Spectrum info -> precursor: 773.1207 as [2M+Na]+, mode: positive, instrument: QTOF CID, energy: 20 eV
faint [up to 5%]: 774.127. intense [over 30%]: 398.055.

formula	C18H12F3N3OS
rdbe	13
